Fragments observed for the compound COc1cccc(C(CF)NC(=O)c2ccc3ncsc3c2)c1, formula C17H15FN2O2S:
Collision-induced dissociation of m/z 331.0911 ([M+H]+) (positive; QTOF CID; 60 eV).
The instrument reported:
(77.0393, 11), (79.0546, 5) "C6H7+", (90.0465, 6) "C7H6+", (91.0537, 4) "C7H7+", (103.0541, 8) "C8H7+", (108.0026, 5), (109.0114, 21), (109.0643, 3), (134.0066, 67), (135.0142, 100) "C7H5NS+", (136.0215, 41), (137.0089, 7), (138.0170, 2), (138.0487, 5), (149.0302, 4), (153.0724, 2), (161.0161, 7), (162.0012, 45), (163.9962, 3), (179.0281, 19)
